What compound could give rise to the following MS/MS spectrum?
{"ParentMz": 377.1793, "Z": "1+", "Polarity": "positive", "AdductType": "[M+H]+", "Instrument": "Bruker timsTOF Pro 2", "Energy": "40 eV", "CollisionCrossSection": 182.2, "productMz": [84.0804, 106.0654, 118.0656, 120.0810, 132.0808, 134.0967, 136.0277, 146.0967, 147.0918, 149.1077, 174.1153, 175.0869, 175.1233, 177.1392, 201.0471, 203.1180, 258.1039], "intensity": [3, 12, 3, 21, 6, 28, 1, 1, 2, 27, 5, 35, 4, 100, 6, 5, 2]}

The [M+H]+ assignment implies a neutral mass of 377.1793 - 1.0073 = 376.1720 Da.
Formula: C19H22F2N4O2, +2.5 ppm, RDBE 10 (one of 88 candidates at 10 ppm).
What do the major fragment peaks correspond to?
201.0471 C8H7F2N2O2+, loss of C11H16N2
177.1392 C11H17N2+, loss of C8H6F2N2O2
175.0869 C10H11N2O+, loss of C9H12F2N2O
149.1077 C9H13N2+, loss of C10H10F2N2O2
134.0967 C9H12N+, loss of C10H11F2N3O2
120.0810 C8H10N+, loss of C11H13F2N3O2
106.0654 C7H8N+, loss of C12H15F2N3O2
Cleavage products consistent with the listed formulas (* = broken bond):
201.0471 *C(=O)Nc1cccnc1OCC(F)F
177.1392 *N1CCCN(c2ccccc2)CC1
These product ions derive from O=C(Nc1cccnc1OCC(F)F)N1CCCN(c2ccccc2)CC1, molecular formula C19H22F2N4O2.
